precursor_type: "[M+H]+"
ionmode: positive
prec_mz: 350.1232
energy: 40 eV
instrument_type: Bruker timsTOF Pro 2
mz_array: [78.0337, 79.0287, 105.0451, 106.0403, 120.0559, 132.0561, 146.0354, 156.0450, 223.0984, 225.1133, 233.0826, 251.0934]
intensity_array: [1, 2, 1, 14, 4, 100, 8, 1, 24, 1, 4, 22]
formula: C16H14F3N5O
smiles: O=C(NCC(F)(F)F)c1ccccc1NCc1cn2cccnc2n1
